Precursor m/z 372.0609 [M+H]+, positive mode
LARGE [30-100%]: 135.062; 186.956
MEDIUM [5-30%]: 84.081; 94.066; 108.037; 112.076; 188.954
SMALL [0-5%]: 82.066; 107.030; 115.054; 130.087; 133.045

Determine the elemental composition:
C16H19BrFNO3
Interpret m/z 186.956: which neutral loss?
C9H15NO3
Best-matching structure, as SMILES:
CC(Cc1ccc(F)c(Br)c1)C(=O)N1CCC(C(=O)O)CC1
Which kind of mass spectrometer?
Bruker timsTOF Pro 2
Collision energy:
60 eV
Collision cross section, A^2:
172.6
